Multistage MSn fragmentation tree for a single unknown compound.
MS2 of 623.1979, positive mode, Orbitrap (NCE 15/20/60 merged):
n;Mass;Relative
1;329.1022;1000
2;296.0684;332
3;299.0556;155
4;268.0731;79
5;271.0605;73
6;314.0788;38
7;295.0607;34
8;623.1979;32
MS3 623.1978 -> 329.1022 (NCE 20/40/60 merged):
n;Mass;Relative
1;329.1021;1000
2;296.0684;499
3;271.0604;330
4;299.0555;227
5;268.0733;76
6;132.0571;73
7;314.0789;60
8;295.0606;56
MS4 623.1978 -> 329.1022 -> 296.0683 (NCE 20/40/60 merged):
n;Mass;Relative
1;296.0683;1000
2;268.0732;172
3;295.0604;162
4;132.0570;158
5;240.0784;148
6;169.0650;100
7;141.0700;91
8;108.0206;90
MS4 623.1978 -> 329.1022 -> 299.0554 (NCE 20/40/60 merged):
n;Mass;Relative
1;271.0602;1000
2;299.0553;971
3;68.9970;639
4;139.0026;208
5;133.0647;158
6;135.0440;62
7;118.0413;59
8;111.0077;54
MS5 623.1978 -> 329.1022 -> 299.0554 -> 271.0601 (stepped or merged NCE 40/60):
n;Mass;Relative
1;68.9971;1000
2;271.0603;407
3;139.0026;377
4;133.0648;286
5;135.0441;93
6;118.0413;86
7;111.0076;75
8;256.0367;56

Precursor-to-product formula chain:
C29H35O15+ -(C11H18O9)-> C18H17O6+ -(CH5O)-> C17H12O5+
C29H35O15+ -(C11H18O9)-> C18H17O6+ -(C2H6)-> C16H11O6+ -(CO)-> C15H11O5+
- Precursor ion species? [M+H]+
- Identify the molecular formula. C29H34O15
- Chemical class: Phenylpropanoids and polyketides > Isoflavonoids > Isoflavonoid O-glycosides
- Any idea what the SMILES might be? COc1ccc(-c2coc3c(OC)c(OC)cc(OC4OC(CO)C(O)C(O)C4OC4OCC(O)C(O)C4O)c3c2=O)cc1
